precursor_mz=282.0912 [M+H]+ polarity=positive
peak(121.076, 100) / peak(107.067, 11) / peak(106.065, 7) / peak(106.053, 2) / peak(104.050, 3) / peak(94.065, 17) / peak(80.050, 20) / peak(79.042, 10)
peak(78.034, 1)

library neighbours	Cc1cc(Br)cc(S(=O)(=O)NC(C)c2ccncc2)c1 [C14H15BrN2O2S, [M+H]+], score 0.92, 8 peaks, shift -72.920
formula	C12H15N3O3S
precursor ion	C12H16N3O3S+
smiles	Cc1noc(C)c1S(=O)(=O)NC(C)c1ccncc1
instrument	Bruker timsTOF Pro 2
collision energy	40 eV
ccs	166.0
